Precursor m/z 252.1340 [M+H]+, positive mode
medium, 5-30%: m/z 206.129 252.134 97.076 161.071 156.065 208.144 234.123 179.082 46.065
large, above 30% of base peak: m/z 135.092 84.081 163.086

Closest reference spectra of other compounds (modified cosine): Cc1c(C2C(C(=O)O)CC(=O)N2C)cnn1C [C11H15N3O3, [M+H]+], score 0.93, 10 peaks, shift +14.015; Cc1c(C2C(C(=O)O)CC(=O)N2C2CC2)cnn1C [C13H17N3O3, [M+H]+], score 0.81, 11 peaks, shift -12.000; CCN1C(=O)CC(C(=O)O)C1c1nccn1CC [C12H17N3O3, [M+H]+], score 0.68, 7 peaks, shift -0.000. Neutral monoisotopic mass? 251.1270. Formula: C12H17N3O3. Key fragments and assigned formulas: 208.144 C11H18N3O+; 206.129 C11H16N3O+; 163.086 C9H11N2O+; 161.071 C9H9N2O+; 156.065 C7H10NO3+; 135.092 C8H11N2+; 97.076 C5H9N2+; 84.081 C5H10N+. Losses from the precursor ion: CO2 (carbon dioxide) to 208.144, CH2O2 (formic acid (or H2O + CO)) to 206.129. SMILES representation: CCN1C(=O)CC(C(=O)O)C1c1cnn(C)c1C. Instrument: Orbitrap ID-X. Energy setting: NCE 30.
